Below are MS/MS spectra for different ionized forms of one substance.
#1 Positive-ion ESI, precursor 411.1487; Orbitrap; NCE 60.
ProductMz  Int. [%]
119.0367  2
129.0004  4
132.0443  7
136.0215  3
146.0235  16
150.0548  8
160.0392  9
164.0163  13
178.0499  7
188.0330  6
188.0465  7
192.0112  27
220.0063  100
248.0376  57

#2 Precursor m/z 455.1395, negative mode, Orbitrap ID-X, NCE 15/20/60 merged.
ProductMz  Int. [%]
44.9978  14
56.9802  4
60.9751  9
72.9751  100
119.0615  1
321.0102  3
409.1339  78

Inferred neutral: 410.1414 from 411.1487 as [M+H]+, 410.1413 from 455.1395 as [M+HCOO]-
{"formula": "C21H22N4O3S", "fragments": "from the [M+HCOO]- precursor, 409.1339 C21H21N4O3S-; 72.9751 C2HOS-; 56.9802 C2HS-", "smiles": "O=C(Nc1cccc(C(=O)N2CCN(c3ccccn3)CC2)c1)C1=CSCCO1", "name": "N-{3-[4-(PYRIDIN-2-YL)PIPERAZINE-1-CARBONYL]PHENYL}-5,6-DIHYDRO-1,4-OXATHIINE-2-CARBOXAMIDE"}
